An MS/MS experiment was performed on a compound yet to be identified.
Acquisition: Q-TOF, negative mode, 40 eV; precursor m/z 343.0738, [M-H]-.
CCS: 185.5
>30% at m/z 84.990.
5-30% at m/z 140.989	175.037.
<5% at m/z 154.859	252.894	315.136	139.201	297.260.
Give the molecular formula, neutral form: C15H15F3N2O2S. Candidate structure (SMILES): CCC(NC(=O)Cc1cccc(OC(F)(F)F)c1)c1nccs1.
